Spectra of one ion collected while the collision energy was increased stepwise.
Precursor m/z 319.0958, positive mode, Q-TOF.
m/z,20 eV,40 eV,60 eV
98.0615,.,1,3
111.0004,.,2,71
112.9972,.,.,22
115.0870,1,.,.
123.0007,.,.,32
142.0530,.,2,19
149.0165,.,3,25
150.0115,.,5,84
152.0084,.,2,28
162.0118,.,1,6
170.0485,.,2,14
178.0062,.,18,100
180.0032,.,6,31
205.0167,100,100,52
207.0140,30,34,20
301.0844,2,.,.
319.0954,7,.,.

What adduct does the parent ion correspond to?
[M+H]+
Can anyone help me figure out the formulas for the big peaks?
205.0167 C10H6ClN2O+, 142.0530 C9H6N2+, 111.0004 C6H4Cl+
Determine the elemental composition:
C15H15ClN4O2
Identify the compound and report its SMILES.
C1CC(CNC(=O)c2c[nH]nc2-c2cccc(Cl)c2)NC1=O
